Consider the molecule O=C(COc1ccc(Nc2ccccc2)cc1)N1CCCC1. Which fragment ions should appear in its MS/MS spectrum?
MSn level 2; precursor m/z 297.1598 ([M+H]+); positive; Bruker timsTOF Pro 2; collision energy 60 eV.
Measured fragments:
MID (5-30%)	72.0809 [C4H10N+] 77.0385 [C6H5+] 108.0449 [C6H6NO+] 127.0544 155.0730 [C11H9N+] 166.0658 [C12H8N+] 167.0728 [C12H9N+] 168.0805 [C12H10N+] 183.0683 [C12H9NO+]
HIGH (above 30% of base peak)	128.0606 129.0700 154.0658 [C11H8N+] 156.0811 [C11H10N+] 184.0759 [C12H10NO+] 185.0836 [C12H11NO+]
Ion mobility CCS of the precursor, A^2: 180.9
